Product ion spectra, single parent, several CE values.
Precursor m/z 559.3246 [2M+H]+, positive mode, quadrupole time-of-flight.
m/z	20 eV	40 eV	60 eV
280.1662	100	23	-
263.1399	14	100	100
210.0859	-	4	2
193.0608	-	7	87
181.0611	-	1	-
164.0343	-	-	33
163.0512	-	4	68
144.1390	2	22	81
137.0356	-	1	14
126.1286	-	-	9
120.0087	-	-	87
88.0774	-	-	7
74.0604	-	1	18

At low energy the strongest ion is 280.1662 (C14H22N3O3+), but at high energy 263.1399 (C14H19N2O3+) outgrows it.
FORMULA	C14H21N3O3
SMILES	[nH]1c(C(N)=O)ccc1C(=O)N1CCOC(C(C)(C)C)C1
